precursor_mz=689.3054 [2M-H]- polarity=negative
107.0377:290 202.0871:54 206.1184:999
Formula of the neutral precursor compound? C19H23NO5
Structural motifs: carboxylic acid, amide, alcohol, benzene ring
Inferred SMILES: c1cc(NC(=O)C2(C(=O)O)CC=CC2)ccc1OC1CCCCC1O
Instrument: Bruker timsTOF Pro 2
CE: 60 eV
Collision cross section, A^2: 263.0
